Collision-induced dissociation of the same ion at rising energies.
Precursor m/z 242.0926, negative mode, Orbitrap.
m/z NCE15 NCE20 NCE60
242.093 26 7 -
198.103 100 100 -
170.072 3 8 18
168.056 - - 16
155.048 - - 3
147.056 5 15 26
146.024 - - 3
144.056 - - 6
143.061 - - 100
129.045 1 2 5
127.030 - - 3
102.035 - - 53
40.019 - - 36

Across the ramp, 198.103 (C12H12N3-) is the base peak at the low end and 143.061 (C9H7N2-) at the high end.
Adduct: [M-H]-
Formula: C13H13N3O2
Smiles: O=C(O)C1CCCN1c1ncnc2ccccc12
